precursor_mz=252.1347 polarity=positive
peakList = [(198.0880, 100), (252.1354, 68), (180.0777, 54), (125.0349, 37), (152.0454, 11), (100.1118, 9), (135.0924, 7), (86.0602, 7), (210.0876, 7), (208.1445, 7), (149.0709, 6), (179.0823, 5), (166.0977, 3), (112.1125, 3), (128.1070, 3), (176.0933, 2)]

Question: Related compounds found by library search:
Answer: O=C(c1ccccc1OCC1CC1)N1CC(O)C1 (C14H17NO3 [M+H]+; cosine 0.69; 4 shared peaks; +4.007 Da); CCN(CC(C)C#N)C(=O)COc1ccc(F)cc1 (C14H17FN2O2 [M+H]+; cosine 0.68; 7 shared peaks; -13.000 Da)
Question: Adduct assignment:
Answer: [M+H]+
Question: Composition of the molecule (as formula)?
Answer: C12H17N3O3
Question: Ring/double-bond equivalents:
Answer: 6
Question: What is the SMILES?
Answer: CCN(CC1CC1)C(=O)Cn1cc(C(=O)O)cn1
Question: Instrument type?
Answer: Bruker timsTOF Pro 2
Question: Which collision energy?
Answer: 20 eV
Question: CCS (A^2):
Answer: 159.2
